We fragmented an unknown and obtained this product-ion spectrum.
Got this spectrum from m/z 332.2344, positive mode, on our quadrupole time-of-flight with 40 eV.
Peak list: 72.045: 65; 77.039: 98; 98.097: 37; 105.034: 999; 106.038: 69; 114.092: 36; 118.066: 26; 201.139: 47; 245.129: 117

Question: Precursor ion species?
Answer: [M+H]+
Question: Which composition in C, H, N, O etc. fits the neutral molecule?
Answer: C19H29N3O2
Question: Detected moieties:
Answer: amide; urea; benzene ring; piperidine
Question: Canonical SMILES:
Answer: CCN(C(=O)N1CCCC(CNC(=O)c2ccccc2)C1)C(C)C
